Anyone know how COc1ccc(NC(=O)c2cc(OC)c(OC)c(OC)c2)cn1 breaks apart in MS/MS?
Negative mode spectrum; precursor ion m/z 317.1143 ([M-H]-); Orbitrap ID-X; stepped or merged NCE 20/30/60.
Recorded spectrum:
317.1135=100% <C16H17N2O5->
302.0906=71% <C15H14N2O5->
301.0830=8% <C15H13N2O5->
287.0675=32% <C14H11N2O5->
272.0435=17%
244.0495=2%
243.0407=9%
214.0142=2%
137.0239=10%
135.0320=3% <C7H5NO2->
135.0195=10% <C6H3N2O2->
120.0084=3% <C6H2NO2->
109.0290=2%
44.9977=3%
41.9980=7% <CNO->
